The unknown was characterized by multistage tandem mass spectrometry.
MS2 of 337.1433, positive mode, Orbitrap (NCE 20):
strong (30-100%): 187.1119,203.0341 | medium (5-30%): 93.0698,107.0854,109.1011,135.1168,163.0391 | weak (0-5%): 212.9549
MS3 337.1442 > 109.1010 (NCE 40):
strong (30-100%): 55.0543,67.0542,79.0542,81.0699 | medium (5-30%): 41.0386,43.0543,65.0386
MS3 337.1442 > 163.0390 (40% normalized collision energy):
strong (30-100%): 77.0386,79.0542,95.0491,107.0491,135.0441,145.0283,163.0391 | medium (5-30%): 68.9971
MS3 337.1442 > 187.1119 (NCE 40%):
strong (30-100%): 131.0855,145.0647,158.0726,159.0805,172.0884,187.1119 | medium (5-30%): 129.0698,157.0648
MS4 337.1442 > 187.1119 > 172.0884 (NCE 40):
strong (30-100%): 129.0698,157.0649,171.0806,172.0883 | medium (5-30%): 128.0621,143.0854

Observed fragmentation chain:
C21H21O4+ -(C13H8O4)-> C8H13+
- How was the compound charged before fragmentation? [M+H-H2O]+
- So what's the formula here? C21H22O5
- Structural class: Lipids and lipid-like molecules > Prenol lipids > Terpene lactones
- Any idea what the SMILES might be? CC(C)=CC(O)CC(C)=CCOc1c2ccoc2cc2oc(=O)ccc12
- Name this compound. Notopterol
- In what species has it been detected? Hansenia forbesii, Hansenia weberbaueriana
